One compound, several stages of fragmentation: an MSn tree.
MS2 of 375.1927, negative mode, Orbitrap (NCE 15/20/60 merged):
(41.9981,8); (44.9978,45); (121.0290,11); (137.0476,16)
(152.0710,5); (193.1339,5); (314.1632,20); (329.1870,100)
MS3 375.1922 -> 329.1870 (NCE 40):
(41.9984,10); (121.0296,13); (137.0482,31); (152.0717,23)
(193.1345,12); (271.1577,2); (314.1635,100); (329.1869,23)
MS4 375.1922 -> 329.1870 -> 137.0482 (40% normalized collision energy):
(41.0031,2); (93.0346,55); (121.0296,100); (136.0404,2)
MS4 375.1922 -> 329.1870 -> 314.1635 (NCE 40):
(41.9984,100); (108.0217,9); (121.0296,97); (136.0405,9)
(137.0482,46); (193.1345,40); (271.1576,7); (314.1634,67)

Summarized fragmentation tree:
C20H27N2O5- -(CH2O2)-> C19H25N2O3- -(C12H18NO)-> C7H7NO2-
C20H27N2O5- -(CH2O2)-> C19H25N2O3- -(CH3)-> C18H22N2O3-
{"adduct": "[M+HCOO]-", "formula": "C19H26N2O3", "smiles": "COc1ccc(CNC(=O)NC23CC4CC(CC(C4)C2)C3)cc1O"}
